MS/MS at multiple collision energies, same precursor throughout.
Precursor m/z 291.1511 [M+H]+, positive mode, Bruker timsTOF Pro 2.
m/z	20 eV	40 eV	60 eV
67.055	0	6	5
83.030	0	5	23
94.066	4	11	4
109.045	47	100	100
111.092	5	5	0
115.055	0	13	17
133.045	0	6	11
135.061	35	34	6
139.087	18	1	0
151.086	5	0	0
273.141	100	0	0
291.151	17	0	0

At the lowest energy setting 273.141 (C16H18FN2O+) is the base peak; at the highest, 109.045 (C7H6F+) is.
- Formula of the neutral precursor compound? C16H19FN2O2
- Common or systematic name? 1-cyano-N-[1-(4-fluorophenyl)-3-hydroxypropan-2-yl]cyclopentane-1-carboxamide
- Suggested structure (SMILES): N#CC1(C(=O)NC(CO)Cc2ccc(F)cc2)CCCC1
